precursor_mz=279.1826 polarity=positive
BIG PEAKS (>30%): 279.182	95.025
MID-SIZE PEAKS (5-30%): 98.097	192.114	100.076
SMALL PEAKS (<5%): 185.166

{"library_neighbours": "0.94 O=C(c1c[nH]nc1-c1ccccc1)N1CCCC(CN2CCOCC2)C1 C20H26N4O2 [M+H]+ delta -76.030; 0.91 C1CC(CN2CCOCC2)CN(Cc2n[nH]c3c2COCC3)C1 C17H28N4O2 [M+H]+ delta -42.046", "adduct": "[M+H]+", "candidate_formulas": "C11H23FN4O3 (-0.3 ppm), C14H22N4O2 (+3.8 ppm), C9H23ClN8 (+6.8 ppm), C13H26O6 (+8.6 ppm), C9H20F2N8 (-9.3 ppm); 9 CHNOPSFCl formulas within 10 ppm", "formula": "C14H22N4O2", "fragments": "192.114 C10H14N3O+; 98.097 C6H12N+; 95.025 C4H3N2O+", "rdbe": "6", "smiles": "O=C(c1cn[nH]c1)N1CCCC(CN2CCOCC2)C1", "instrument": "Bruker timsTOF Pro 2", "collision_energy": "20/40/60 eV combined", "ccs": "162.8"}
